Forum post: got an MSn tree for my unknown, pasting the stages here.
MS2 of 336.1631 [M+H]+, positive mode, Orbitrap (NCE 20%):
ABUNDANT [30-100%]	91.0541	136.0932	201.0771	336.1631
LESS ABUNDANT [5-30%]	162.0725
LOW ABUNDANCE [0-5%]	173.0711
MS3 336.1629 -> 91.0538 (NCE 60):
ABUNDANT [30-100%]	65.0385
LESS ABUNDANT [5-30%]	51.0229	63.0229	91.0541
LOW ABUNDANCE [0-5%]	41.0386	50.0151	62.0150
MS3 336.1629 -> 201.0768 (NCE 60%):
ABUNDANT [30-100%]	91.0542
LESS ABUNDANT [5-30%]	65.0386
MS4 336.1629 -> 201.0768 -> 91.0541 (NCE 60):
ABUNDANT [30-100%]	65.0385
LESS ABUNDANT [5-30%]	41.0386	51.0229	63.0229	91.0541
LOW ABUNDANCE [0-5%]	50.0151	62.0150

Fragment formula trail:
C16H20F2N5O+ -(C9H13F2N5O)-> C7H7+
C16H20F2N5O+ -(C6H11F2N)-> C10H9N4O+ -(C3H2N4O)-> C7H7+
1. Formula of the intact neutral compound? C16H19F2N5O
2. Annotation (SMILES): O=C(Nc1cn(Cc2ccccc2)nn1)N1CCCCC1C(F)F
